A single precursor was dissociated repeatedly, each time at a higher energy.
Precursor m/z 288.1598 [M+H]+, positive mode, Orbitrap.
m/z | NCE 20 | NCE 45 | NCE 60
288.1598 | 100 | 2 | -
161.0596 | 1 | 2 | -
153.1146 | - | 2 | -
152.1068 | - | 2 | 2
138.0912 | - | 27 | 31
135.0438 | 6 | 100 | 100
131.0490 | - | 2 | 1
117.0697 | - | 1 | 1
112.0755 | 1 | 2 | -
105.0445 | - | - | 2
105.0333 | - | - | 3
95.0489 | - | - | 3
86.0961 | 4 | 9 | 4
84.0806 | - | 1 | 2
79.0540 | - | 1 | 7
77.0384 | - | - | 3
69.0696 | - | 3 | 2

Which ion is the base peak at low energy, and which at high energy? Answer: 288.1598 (C17H22NO3+) and 135.0438 (C8H7O2+), respectively.
fragments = 138.0912 C8H12NO+, 135.0438 C8H7O2+
formula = C17H21NO3
smiles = O=C(C=CCCc1ccc2c(c1)OCO2)N1CCCCC1
name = Piperanine
